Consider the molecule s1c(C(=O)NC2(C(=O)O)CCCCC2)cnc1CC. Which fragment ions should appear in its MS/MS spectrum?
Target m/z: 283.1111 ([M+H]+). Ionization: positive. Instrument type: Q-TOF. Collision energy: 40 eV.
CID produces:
81.0703  4 "C6H9+"
86.0064  7 "C3H4NS+"
99.0140  28 "C4H5NS+"
114.0377  100 "C5H8NS+"
140.0172  3 "C6H6NOS+"
149.0840  7
157.0435  31 "C6H9N2OS+"
182.0638  9
194.1004  4
237.1059  56 "C12H17N2OS+"
